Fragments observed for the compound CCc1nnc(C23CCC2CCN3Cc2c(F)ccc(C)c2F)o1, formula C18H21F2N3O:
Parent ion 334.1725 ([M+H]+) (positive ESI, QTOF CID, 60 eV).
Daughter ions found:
ions <- data.frame(mzs = c(101.039, 121.046, 141.052),
  intensities = c(10, 3, 100),
  ann = c(NA, NA, "C8H7F2+"))
CCS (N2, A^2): 172.3
